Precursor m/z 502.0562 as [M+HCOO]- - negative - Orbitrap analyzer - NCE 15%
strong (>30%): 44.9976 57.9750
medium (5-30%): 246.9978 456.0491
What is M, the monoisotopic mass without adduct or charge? 457.0578. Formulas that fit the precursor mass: C14H14F3N3O11 (-0.1 ppm), C18H17F2N3O5S2 (+0.5 ppm), C18H9F2N7O6 (-0.5 ppm), C13H9F6N7O5 (+2.3 ppm); 174 CHNOPSFCl formulas within 5 ppm. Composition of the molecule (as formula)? C18H17F2N3O5S2. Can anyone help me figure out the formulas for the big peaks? 456.0491 C18H16F2N3O5S2-. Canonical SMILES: COc1ccc(CN(c2ncns2)S(=O)(=O)c2cc(F)c(CO)cc2F)c(OC)c1.
